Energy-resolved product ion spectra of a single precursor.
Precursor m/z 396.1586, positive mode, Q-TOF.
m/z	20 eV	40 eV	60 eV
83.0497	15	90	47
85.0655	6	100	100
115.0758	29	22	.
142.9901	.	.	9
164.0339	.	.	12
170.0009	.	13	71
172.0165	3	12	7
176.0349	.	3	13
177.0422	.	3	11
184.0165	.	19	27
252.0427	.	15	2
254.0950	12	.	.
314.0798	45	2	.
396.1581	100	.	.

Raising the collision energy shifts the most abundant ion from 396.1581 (C20H27ClNO5+) to 85.0655 (C5H9O+).
1. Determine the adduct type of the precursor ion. [M+H]+
2. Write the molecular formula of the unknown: C20H26ClNO5
3. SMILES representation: COC(C(=O)N(c1cc2c(cc1Cl)OCO2)C1CCCCC1)C1CCOC1
4. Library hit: N-(6-chloro-1,3-dioxaindan-5-yl)-N-cyclohexyl-2-methoxy-2-(oxolan-3-yl)acetamide
